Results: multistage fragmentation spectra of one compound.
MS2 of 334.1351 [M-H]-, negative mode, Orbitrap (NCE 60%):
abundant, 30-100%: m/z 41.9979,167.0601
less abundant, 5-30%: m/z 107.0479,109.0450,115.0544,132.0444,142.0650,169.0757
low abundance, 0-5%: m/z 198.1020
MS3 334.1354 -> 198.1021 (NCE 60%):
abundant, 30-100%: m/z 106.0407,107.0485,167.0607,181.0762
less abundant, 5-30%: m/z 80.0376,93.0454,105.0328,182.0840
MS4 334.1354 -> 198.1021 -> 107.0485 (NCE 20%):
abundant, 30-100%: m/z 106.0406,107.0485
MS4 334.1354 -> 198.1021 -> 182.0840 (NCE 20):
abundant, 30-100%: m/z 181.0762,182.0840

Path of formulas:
C20H17FN3O- -(C8H5FO)-> C12H12N3- -(C7H7)-> C5H5N3-
C20H17FN3O- -(C8H5FO)-> C12H12N3- -(H2N)-> C12H10N2-
Q: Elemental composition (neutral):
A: C20H18FN3O
Q: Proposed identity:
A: 2-(2-FLUOROPHENYL)-1-{4-PHENYL-1H,4H,5H,6H,7H-IMIDAZO[4,5-C]PYRIDIN-5-YL}ETHAN-1-ONE
Q: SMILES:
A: c1cccc(C2c3nc[nH]c3CCN2C(=O)Cc2ccccc2F)c1
